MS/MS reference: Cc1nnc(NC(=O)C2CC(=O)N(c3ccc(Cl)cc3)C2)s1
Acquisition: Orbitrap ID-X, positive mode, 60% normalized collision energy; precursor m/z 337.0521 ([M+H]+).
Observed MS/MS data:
116.028  100 C3H6N3S+,
140.026  59 C7H7ClN+,
170.038  40 C6H8N3OS+,
55.018  10 C3H3O+,
128.028  6 C4H6N3S+,
198.033  4 C7H8N3O2S+,
99.001  4 C3H3N2S+,
142.007  4 C4H4N3OS+,
194.037  3 C10H9ClNO+,
138.010  3 C7H5ClN+,
75.001  2,
105.057  2 C7H7N+
